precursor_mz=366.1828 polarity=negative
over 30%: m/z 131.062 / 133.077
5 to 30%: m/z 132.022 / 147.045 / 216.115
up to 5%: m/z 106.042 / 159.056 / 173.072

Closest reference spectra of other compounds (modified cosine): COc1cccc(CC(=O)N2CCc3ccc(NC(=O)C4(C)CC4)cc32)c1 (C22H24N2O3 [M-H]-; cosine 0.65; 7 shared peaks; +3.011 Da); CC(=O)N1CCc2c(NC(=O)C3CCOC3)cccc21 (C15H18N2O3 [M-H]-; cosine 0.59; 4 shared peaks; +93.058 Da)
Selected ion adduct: [M-H]-
Exact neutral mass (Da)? 367.1896
Determine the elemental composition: C21H25N3O3
Can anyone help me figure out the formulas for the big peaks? 216.115 C12H14N3O-; 159.056 C9H7N2O-; 147.045 C9H7O2-; 133.077 C8H9N2-; 131.062 C8H7N2-
Annotation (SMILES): COc1cccc(CC(=O)N2CCc3ccc(NC(=O)CC(C)N)cc32)c1
Instrument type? Bruker timsTOF Pro 2
Energy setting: 60 eV
CCS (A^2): 188.8
